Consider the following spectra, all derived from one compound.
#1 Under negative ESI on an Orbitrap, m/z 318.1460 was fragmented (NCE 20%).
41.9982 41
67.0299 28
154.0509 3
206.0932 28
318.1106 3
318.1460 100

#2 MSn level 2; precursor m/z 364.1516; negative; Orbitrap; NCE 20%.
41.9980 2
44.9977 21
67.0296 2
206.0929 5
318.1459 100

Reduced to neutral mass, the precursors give 319.1533 from 318.1460 as [M-H]-, 319.1534 from 364.1516 as [M+HCOO]-.
FORMULA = C16H21N3O4
FRAGMENTS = from the [M-H]- precursor, 206.0932 C10H12N3O2-; 154.0509 C7H8NO3-; 67.0299 C3H3N2-; 41.9982 CNO-
SMILES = COCc1ccc(C(=O)NC2CC(Cn3ccnc3)CC2O)o1
